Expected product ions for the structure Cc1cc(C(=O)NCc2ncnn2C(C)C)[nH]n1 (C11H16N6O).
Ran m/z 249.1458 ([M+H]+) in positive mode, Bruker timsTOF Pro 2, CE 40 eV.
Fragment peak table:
mz = 189.089,124.087,109.040,108.056,99.067,82.041
intensity = 2,2,100,11,4,16
assignment = C8H9N6+,C6H10N3+,C5H5N2O+,C5H6N3+,C3H7N4+,C3H4N3+
Ion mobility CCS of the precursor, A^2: 158.0
